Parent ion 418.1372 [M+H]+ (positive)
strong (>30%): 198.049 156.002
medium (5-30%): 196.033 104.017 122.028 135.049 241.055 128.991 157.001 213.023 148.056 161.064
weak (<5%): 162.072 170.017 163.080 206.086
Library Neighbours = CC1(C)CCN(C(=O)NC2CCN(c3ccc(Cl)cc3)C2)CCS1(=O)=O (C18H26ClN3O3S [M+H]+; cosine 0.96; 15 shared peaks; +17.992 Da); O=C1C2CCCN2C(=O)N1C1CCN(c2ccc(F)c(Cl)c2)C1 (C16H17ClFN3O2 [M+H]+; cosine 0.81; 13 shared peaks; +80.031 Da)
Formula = C18H25ClFN3O3S
Fragments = 196.033 C10H8ClFN+, 156.002 C7H4ClFN+, 135.049 C5H11O2S+, 122.028 C3H8NO2S+, 104.017 C3H6NOS+
Smiles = CC1(C)CCN(C(=O)NC2CCN(c3ccc(Cl)c(F)c3)C2)CCS1(=O)=O
Name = N-[1-(4-chloro-3-fluorophenyl)pyrrolidin-3-yl]-7,7-dimethyl-1,1-dioxo-1lambda6,4-thiazepane-4-carboxamide
Instrument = Bruker timsTOF Pro 2
Collision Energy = 60 eV
Ccs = 193.6
